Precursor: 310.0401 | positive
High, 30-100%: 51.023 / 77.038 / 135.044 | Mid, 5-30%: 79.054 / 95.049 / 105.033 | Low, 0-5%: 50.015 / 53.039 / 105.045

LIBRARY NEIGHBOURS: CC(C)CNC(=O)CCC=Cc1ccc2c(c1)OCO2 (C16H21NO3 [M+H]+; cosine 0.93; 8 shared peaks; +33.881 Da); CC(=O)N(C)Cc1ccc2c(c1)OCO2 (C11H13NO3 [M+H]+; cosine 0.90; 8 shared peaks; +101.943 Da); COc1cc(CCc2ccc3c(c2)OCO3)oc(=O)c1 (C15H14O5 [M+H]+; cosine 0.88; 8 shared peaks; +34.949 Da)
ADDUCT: [M+H]+
CANDIDATE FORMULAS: C9H10F3N5S2 (-0.5 ppm), C8H13Cl2N7S (-0.6 ppm), C11H8FN5O3S (-1.2 ppm), C15H13Cl2NO2 (+1.6 ppm), C13H9ClFN3O3 (+3.8 ppm); 34 CHNOPSFCl formulas within 5 ppm
FORMULA: C15H13Cl2NO2
PRECURSOR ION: C15H14Cl2NO2+
DIAGNOSTIC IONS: 135.044 = methylenedioxybenzyl or methoxybenzoyl; 77.038 = phenyl
SMILES: Clc1cccc(CNCc2ccc3c(c2)OCO3)c1Cl
INSTRUMENT: Orbitrap ID-X, MSn scans merged into one pseudo-MS2
COLLISION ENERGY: NCE 15/20/40/60 merged
